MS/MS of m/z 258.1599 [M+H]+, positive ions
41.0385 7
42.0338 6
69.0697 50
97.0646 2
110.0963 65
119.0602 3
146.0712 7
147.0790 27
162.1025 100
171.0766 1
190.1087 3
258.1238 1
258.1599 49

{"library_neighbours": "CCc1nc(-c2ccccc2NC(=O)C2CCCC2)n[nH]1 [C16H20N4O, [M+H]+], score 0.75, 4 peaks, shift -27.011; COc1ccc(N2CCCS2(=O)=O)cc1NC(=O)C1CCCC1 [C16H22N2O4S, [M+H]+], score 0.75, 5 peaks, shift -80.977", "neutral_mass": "257.1528", "formula": "C15H19N3O", "precursor_ion": "C15H20N3O+", "fragments": "162.1025 C9H12N3+, 147.0790 C8H9N3+, 110.0963 C7H12N+, 69.0697 C5H9+, 41.0385 C3H5+", "rdbe": "8", "groups": "amide; benzene ring; imidazole", "smiles": "CN(C(=O)C1CCCC1)c1nc2ccccc2n1C", "name": "N-methyl-N-(1-methyl-1H-1,3-benzodiazol-2-yl)cyclopentanecarboxamide", "instrument": "Orbitrap ID-X", "collision_energy": "merged NCE 20/30/60"}
